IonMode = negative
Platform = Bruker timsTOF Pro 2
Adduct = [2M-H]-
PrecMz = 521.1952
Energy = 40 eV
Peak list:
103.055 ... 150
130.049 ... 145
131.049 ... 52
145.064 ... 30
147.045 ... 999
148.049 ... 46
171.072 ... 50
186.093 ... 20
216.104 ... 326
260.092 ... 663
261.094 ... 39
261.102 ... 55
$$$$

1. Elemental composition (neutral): C14H15NO4
2. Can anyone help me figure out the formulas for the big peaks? 260.092 C14H14NO4-, 216.104 C13H14NO2-, 130.049 C5H8NO3-, 103.055 C8H7-
3. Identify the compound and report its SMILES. C1c2ccccc2C1C(=O)N1CCOCC1C(=O)O
